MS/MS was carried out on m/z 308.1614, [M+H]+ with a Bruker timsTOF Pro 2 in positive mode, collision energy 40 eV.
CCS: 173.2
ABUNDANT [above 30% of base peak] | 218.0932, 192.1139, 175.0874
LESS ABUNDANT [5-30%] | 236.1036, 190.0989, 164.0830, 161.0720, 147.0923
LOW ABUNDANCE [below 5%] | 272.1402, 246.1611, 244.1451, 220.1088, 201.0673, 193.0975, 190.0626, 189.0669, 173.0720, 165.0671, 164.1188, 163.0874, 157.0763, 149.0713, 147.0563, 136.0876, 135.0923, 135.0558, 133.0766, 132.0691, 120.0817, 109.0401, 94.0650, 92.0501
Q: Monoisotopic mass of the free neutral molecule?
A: 307.1532
Q: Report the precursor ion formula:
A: C15H22N3O4+
Q: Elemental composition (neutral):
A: C15H21N3O4
Q: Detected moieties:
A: carboxylic acid, carbamate, piperidine, imidazole
Q: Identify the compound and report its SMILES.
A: Cc1nc(C2CCN(C(=O)OCC3CC3)CC2)[nH]c1C(=O)O
